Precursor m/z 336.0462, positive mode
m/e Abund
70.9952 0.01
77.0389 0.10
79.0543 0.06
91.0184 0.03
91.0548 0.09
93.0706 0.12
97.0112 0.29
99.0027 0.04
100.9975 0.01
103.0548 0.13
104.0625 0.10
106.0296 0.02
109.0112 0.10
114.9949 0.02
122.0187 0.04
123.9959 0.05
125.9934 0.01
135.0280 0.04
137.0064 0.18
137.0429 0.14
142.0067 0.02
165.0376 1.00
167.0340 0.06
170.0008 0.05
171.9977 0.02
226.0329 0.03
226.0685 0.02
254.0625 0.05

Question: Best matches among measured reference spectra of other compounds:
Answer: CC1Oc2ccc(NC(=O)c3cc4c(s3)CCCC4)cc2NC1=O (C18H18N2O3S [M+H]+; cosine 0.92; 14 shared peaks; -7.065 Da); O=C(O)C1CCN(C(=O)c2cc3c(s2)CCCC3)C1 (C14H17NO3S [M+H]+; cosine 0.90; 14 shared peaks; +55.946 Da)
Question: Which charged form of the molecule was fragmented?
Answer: [M+H]+
Question: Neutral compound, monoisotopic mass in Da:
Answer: 335.0383
Question: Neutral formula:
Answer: C16H14ClNO3S
Question: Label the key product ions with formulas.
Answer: 165.0376 C9H9OS+; 137.0429 C8H9S+; 137.0064 C7H5OS+; 123.9959 C6H3ClN+; 109.0112 C6H5S+; 97.0112 C5H5S+; 79.0543 C6H7+; 77.0389 C6H5+
Question: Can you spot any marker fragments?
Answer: 77.0389 = phenyl
Question: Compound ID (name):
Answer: 4-chloro-3-(4,5,6,7-tetrahydro-1-benzothiophene-2-amido)benzoic acid
Question: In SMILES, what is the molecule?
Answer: c1c(C(=O)Nc2cc(C(=O)O)ccc2Cl)sc2c1CCCC2
Question: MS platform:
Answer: Bruker timsTOF Pro 2
Question: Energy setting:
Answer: 60 eV
Question: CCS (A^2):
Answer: 178.5
